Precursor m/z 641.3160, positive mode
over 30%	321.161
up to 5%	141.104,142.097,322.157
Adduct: [2M+H]+
Formula: C17H21FN2O3
Precursor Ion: C34H43F2N4O6+
Fragments: 321.161 C17H22FN2O3+
Smiles: COc1ccc(CCC(=O)N2CCCC3C(=O)NCC32)cc1F
Instrument: Bruker timsTOF Pro 2
Collision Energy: 20/40/60 eV combined
Ccs: 227.7
